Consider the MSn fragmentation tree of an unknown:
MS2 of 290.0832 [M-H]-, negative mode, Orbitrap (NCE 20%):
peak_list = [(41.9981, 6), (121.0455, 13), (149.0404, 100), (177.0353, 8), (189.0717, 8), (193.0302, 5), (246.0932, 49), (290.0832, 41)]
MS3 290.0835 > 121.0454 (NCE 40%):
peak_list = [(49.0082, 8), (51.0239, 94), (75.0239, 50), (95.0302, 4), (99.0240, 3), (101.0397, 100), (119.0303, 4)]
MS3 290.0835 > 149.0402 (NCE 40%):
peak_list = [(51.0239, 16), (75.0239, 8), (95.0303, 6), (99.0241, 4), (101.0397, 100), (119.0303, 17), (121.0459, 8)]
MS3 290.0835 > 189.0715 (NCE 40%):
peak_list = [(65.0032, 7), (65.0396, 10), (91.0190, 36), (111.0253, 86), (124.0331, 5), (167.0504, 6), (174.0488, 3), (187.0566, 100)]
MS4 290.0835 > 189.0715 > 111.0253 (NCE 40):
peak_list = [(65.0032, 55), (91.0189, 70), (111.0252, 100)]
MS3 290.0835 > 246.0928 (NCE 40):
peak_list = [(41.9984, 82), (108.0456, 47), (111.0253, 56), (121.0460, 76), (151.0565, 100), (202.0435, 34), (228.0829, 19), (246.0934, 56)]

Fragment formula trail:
C15H13FNO4- -(C7H7NO4)-> C8H6F-
C15H13FNO4- -(CO2)-> C14H13FNO2-
Formula: C15H14FNO4
Smiles: C1CCC(C(=O)O)N1C(=O)c1oc2c(F)cccc2c1C
